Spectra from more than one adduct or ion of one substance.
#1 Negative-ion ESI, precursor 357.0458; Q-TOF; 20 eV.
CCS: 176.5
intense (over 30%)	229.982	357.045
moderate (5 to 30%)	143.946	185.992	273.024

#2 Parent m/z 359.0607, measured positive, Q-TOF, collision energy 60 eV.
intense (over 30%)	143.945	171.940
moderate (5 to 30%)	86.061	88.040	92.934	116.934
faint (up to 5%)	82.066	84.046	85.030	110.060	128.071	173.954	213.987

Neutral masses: 358.0531 from 357.0458 as [M-H]-, 358.0534 from 359.0607 as [M+H]+.
1. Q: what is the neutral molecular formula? C14H19BrN2O4
2. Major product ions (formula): from the [M-H]- precursor, 273.024 C10H14BrN2O2-; 185.992 C7H9BrN-; 143.946 C4H3BrN-
3. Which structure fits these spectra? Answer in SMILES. CC(C)n1cc(Br)cc1C(=O)N1CCOC(CC(=O)O)C1
